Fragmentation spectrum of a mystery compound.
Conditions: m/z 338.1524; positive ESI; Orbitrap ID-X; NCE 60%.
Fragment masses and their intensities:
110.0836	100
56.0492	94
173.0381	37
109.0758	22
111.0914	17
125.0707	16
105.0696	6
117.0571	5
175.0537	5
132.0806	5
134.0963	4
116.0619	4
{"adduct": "[M+H]+", "precursor_ion": "C16H24N3O3S+", "fragments": "173.0381 C6H9N2O2S+, 110.0836 C6H10N2+, 56.0492 C3H6N+", "formula": "C16H23N3O3S", "groups": "methoxy; sulfonamide; benzene ring; pyrazole", "smiles": "COC(CNS(=O)(=O)c1c(C)nn(C)c1C)c1ccccc1C"}
